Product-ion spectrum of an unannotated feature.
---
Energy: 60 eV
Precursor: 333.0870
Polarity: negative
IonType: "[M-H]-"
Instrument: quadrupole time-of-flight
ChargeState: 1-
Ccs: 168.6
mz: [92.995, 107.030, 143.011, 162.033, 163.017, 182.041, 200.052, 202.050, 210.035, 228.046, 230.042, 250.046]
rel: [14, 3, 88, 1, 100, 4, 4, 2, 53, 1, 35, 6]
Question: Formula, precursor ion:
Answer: C14H13F4N2O3-
Question: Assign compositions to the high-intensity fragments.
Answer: 250.046 C13H7F3NO-; 163.017 C7H3F4-; 143.011 C7H2F3-
Question: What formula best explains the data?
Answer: C14H14F4N2O3
Question: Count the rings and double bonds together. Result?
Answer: 7
Question: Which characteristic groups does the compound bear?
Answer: amide, alcohol, benzene ring, piperidine, trifluoromethyl, aryl fluoride
Question: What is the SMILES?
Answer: NC(=O)C1(O)CCCN(C(=O)c2cc(F)cc(C(F)(F)F)c2)C1
